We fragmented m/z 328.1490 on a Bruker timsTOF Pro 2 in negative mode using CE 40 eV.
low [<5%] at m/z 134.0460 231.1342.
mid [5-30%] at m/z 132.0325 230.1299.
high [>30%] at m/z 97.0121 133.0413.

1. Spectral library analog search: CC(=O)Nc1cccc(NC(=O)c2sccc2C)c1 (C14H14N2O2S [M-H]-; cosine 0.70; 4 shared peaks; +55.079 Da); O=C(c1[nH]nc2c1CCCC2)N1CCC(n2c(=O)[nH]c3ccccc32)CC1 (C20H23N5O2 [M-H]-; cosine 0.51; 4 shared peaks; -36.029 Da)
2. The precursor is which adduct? [M-H]-
3. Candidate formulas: C18H23N3OS (+0.3 ppm), C13H18F3N7 (-4.0 ppm), C16H28NO2PS (-4.7 ppm), C18H20FN3O2 (+7.1 ppm); 41 CHNOPSFCl formulas within 10 ppm
4. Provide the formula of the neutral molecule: C18H23N3OS
5. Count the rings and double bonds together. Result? 9
6. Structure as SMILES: Cc1ccc(C(=O)Nc2ccccc2NC2CCN(C)CC2)s1
